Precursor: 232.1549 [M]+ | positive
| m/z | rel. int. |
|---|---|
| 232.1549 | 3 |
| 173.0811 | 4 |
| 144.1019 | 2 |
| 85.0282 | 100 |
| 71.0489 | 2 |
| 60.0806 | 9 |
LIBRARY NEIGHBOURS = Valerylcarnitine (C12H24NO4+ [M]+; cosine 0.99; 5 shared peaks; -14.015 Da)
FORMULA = C11H22NO4+
NEUTRAL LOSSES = C3H9N (trimethylamine) to 173.0811
DIAGNOSTIC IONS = 85.0282 = acylcarnitine marker, 60.0806 = protonated trimethylamine
NP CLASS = Fatty acids; Fatty esters; Fatty acyl carnitines
GROUPS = carboxylic acid, ester, quaternary ammonium
NAME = O-Butanoylcarnitine
SMILES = CCCC(=O)OC(CC(=O)O)C[N+](C)(C)C
REPORTED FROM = Homo sapiens, Caenorhabditis elegans
INSTRUMENT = Orbitrap ID-X
COLLISION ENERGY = NCE 30
